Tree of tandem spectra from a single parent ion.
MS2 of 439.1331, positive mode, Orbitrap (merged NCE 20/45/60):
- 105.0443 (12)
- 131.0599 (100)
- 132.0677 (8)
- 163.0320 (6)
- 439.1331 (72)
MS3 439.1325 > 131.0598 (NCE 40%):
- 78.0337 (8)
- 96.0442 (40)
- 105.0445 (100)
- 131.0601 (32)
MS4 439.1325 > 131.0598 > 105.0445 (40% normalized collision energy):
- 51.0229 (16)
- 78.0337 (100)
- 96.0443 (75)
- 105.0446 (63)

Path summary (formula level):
C24H19N6OS+ -(C16H12N4OS)-> C8H7N2+ -(C2H2)-> C6H5N2+
1. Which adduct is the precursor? [M+H]+
2. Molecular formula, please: C24H18N6OS
3. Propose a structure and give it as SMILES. c1ccc2nc(-c3ccc(OC)cc3)n3c(SCc4cn5ccccc5n4)nnc3c2c1
4. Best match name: 3-[({IMIDAZO[1,2-A]PYRIDIN-2-YL}METHYL)SULFANYL]-5-(4-METHOXYPHENYL)-[1,2,4]TRIAZOLO[4,3-C]QUINAZOLINE
